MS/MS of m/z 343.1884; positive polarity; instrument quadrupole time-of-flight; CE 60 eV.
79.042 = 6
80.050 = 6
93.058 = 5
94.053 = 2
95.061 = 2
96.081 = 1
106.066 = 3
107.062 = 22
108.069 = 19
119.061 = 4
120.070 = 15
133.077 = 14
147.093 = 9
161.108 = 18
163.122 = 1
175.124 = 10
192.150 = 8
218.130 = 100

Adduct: [M+H]+
Neutral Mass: 342.1804
Formula: C17H22N6O2
Precursor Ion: C17H23N6O2+
Smiles: COc1cc(NC(=O)NCC2CCN(c3ccncc3)CC2)ncn1
